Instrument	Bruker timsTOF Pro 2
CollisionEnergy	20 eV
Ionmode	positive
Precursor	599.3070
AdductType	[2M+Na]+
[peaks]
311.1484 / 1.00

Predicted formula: C15H20N4O2. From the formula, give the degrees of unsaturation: 8.
